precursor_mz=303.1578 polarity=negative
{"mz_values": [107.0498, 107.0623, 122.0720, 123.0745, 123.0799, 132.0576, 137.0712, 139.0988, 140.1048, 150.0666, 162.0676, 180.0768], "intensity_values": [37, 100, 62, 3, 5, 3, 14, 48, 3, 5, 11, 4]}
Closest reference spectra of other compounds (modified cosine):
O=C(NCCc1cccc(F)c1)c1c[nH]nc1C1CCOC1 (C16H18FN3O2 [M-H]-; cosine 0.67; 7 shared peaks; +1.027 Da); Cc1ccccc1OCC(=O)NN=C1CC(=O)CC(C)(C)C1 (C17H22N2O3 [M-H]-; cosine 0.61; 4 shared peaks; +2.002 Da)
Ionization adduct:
[M-H]-
Elemental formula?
C14H20N6O2
Fragment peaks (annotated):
162.0676 C8H8N3O-, 139.0988 C6H11N4-, 137.0712 C7H9N2O-, 122.0720 C6H8N3-, 107.0623 C6H7N2-
Connectivity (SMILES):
CCc1nc(C(C)NC(=O)c2c[nH]nc2C2CCOC2)n[nH]1
Instrument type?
Bruker timsTOF Pro 2
Collision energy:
60 eV
Collision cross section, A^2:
180.7
